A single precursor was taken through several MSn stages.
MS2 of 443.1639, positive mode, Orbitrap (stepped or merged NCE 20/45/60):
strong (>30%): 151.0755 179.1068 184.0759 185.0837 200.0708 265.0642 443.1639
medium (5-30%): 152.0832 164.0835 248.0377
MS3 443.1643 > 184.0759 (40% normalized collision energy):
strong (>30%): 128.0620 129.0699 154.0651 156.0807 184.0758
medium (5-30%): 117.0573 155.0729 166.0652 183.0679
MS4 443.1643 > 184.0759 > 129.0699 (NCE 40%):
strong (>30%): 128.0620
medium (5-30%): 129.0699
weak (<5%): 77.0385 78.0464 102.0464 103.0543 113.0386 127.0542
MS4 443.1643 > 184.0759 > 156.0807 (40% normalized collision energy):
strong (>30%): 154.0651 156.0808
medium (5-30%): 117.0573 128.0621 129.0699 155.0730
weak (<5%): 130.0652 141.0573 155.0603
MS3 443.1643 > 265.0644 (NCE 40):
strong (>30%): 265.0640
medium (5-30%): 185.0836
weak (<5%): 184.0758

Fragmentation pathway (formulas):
C23H27N2O5S+ -(C11H17NO4S)-> C12H10NO+ -(C2HNO)-> C10H9+
C23H27N2O5S+ -(C11H17NO4S)-> C12H10NO+ -(CO)-> C11H10N+
C23H27N2O5S+ -(C11H14O2)-> C12H13N2O3S+
{"adduct": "[M+H]+", "formula": "C23H26N2O5S", "smiles": "COc1ccc(CC(C)NS(=O)(=O)c2cc3c4c(c2)c(C)cc(=O)n4CC3)cc1OC"}
